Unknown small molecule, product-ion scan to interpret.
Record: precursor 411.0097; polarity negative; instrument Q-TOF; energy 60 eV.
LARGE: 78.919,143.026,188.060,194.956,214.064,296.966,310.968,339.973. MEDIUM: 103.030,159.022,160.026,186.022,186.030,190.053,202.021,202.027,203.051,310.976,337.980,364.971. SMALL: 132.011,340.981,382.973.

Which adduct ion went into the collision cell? [M-H]-
Neutral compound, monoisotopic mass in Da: 412.0171
What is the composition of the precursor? C18H12BrN4O3-
Give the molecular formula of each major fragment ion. 364.971 C16H6BrN4O2-; 194.956 C7H4BrN2-; 188.060 C10H8N2O2-; 143.026 C8H3N2O-; 78.919 Br-
Best-fit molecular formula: C18H13BrN4O3
IHD? 14
Substructure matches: benzene ring; pyrimidine; aryl bromide
Which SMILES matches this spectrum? c1(-c2ccc(Br)cc2)noc(-c2ccc3c(=O)n(CC)c(=O)[nH]c3c2)n1
Name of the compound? 7-[3-(4-bromophenyl)-1,2,4-oxadiazol-5-yl]-3-ethyl-1,2,3,4-tetrahydroquinazoline-2,4-dione
